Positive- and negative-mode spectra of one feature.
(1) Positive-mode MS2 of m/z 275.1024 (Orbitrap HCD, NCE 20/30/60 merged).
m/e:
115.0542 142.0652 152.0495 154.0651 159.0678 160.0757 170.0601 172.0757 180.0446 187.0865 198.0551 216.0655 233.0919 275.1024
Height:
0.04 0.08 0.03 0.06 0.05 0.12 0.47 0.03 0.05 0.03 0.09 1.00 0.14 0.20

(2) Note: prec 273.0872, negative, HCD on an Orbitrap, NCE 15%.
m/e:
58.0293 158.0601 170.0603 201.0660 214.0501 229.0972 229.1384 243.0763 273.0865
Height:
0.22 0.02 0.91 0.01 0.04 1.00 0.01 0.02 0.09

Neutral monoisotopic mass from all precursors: 274.0951 from 275.1024 as [M+H]+, 274.0945 from 273.0872 as [M-H]-.
Q: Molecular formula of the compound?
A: C14H14N2O4
Q: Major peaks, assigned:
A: from the [M-H]- precursor, 229.0972 C13H13N2O2-, 214.0501 C12H8NO3-, 170.0603 C11H8NO-, 58.0293 C2H4NO-
Q: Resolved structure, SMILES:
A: CC(=O)NC(Cc1cc(=O)[nH]c2ccccc12)C(=O)O
